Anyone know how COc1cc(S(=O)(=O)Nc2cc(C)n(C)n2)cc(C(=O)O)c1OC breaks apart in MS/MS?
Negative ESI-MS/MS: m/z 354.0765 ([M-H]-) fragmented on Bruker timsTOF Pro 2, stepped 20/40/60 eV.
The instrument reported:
# INTENSE, >30%
171.012, 280.077
# MODERATE, 5-30%
95.049, 107.050, 110.072, 200.083, 201.091, 264.045, 265.052, 310.087
# FAINT, <5%
92.027, 155.989, 186.023, 186.068, 201.023, 216.114
Ion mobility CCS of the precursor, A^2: 173.0
